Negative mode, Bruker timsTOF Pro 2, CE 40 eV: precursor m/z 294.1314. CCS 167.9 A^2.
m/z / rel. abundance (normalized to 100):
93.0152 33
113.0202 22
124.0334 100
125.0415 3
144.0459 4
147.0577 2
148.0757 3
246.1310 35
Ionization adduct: [M-H]-
Elemental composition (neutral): C16H19F2NO2
Which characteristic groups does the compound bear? carboxylic acid; tertiary amine; benzene ring; pyrrolidine; aryl fluoride
Deduced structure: O=C(O)C1CC2CCCCC2N1Cc1ccc(F)cc1F
